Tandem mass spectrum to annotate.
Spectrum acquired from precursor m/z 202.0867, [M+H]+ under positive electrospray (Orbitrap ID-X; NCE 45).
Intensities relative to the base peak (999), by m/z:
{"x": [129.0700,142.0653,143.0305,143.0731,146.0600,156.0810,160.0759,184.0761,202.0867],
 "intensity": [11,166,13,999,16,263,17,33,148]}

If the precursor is [M+H]+, then M = 202.0867 - 1.0073 = 201.0794 Da.
Filtering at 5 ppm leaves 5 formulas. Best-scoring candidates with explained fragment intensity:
C4H13ClFN5O +0.8 ppm, 2%
C5H11N7S -1.2 ppm, 0%
C12H11NO2 +2.2 ppm, 99%
C7H14F3NS -2.4 ppm, 0%
C9H12FNO3 -3.5 ppm, 0%
Fragment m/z 143.0731 (C10H9N+) is derivable from C12H11NO2 only; C4H13ClFN5O lacks the atoms for it.
Consensus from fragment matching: C12H11NO2 (+2.2 ppm error, RDBE 8).
Fragments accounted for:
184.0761 C12H10NO+, loss of water (H2O)
156.0810 C11H10N+, loss of formic acid (or H2O + CO) (CH2O2)
143.0731 C10H9N+, loss of C2H3O2
142.0653 C10H8N+, loss of acetic acid (C2H4O2)
Fragment-to-structure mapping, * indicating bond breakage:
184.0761 *C(=O)CCc1ccc2cccnc2c1
156.0810 *CCc1ccc2cccnc2c1
143.0731 *Cc1ccc2cccnc2c1
142.0653 *Cc1ccc2cccnc2c1
It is 3-(quinolin-7-yl)propanoic acid, C12H11NO2; SMILES string O=C(O)CCc1ccc2cccnc2c1.
